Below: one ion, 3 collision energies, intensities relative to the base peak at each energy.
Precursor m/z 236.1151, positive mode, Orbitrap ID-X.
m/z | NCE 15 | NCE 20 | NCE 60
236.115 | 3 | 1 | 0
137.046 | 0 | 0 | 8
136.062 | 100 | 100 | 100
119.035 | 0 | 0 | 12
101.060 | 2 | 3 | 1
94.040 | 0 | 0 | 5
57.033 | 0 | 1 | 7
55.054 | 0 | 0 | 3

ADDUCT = [M+H]+
FRAGMENTS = 136.062 C5H6N5+; 119.035 C5H3N4+
FORMULA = C10H13N5O2
SMILES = CC1OC(n2cnc3c(N)ncnc32)CC1O
NAME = 2',5'-Dideoxyadenosine
